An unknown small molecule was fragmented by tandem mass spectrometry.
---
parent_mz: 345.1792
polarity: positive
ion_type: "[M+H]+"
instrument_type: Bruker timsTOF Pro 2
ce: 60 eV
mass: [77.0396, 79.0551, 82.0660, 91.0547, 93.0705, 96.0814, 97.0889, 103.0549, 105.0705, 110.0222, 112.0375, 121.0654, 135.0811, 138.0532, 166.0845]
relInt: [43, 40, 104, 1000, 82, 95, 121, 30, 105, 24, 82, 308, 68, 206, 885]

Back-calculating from [M+H]+, 345.1792 - 1.0073 yields a neutral mass of 344.1719 Da.
Mass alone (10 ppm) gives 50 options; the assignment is C17H23F3N2O2, error +2.2 ppm, RDBE 6.
Working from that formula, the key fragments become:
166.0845 C7H11F3N+, loss of C10H13NO2
138.0532 C5H7F3N+, loss of C12H17NO2
112.0375 C3H5F3N+, loss of C14H19NO2
97.0889 C6H11N+, loss of C11H13F3NO2
96.0814 C6H10N+, loss of C11H14F3NO2
91.0547 C7H7+, loss of C10H17F3N2O2; benzyl/tropylium
82.0660 C5H8N+, loss of C12H16F3NO2
Substructure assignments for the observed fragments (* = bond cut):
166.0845 *C1CCC(C(F)(F)F)N(C)C1
112.0375 *C(N(*)C)C(F)(F)F
97.0889 *C1CCC(*)N(C)C1
96.0814 *C1CCC(*)N(C)C1
Record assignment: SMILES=COc1ccccc1CCC(=O)NC1CCC(C(F)(F)F)N(C)C1; formula=C17H23F3N2O2
FYI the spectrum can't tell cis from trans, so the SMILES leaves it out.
